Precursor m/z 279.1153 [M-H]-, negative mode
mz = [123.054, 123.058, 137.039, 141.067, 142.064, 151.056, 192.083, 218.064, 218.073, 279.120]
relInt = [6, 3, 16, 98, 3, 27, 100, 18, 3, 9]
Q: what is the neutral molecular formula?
C14H17FN2O3
Number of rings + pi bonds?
7
SMILES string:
Cc1c(C(C)NC(=O)NCCO)oc2ccc(F)cc12
Which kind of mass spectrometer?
Bruker timsTOF Pro 2
Collision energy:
20 eV
Collision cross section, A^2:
160.0
